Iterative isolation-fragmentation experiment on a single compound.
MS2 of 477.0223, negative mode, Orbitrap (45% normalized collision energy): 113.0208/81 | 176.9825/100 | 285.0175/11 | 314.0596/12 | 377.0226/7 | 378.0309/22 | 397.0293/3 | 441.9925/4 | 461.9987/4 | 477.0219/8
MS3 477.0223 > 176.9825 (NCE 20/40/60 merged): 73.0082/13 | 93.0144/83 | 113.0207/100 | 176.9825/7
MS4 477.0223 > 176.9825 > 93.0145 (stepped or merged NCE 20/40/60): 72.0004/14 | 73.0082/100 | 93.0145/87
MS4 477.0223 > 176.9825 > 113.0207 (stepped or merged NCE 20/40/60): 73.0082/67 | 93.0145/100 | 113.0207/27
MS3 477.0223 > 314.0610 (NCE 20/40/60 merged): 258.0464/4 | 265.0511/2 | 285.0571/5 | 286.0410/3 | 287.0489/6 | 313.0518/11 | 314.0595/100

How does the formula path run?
C20H12ClF2N4O4S- -(C14H9ClN4O2)-> C6H3F2O2S- -(FHO2S)-> C6H2F-
C20H12ClF2N4O4S- -(C14H9ClN4O2)-> C6H3F2O2S- -(O2S)-> C6H3F2-
Name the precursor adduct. [M-H]-. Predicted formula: C20H13ClF2N4O4S. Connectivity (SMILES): COc1ncc(-c2ccc3ncc(Cl)c(=O)n3c2)cc1NS(=O)(=O)c1ccc(F)cc1F. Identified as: PI3K/mTOR Inhibitor-2.
